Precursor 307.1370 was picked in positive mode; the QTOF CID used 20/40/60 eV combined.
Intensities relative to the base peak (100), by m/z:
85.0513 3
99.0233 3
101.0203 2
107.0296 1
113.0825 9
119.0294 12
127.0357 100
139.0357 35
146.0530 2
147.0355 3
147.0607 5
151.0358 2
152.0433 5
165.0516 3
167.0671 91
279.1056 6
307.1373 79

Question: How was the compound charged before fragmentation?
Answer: [M+H]+
Question: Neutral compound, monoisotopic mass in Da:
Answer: 306.1292
Question: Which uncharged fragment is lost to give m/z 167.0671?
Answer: C5H8N4O
Question: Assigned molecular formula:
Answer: C15H16F2N4O
Question: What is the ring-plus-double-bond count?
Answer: 9
Question: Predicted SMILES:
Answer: CCn1cnnc1NC(=O)C1(c2ccc(F)cc2F)CCC1
